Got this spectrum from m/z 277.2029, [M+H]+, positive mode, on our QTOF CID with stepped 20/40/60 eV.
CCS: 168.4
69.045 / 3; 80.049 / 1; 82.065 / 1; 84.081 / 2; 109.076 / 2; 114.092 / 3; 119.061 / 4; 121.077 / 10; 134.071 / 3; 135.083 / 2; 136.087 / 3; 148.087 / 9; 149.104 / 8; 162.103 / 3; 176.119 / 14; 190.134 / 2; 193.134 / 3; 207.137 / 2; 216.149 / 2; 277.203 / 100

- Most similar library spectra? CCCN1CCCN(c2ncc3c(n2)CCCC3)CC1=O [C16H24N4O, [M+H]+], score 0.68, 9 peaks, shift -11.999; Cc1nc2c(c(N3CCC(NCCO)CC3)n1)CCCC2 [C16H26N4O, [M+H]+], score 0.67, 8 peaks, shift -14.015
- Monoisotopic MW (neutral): 276.1950
- Anyone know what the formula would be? C15H24N4O
- Which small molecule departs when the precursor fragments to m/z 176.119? C5H11NO
- Which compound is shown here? 2-[(2R,6S)-4-(2-cyclopropylpyrimidin-4-yl)-2,6-dimethylpiperazin-1-yl]ethan-1-ol
- Give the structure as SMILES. CC1CN(c2ccnc(C3CC3)n2)CC(C)N1CCO
